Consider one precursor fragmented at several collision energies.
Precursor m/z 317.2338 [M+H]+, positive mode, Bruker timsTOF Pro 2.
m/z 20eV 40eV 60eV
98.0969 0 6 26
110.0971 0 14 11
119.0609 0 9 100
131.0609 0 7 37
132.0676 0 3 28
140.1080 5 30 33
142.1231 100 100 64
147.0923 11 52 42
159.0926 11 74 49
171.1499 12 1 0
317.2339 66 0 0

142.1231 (C8H16NO+) dominates at low energy and 119.0609 (C7H7N2+) at high energy.
formula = C18H28N4O
smiles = n1c(CNCC2CCN(CCO)CC2)n(CC)c2ccccc12
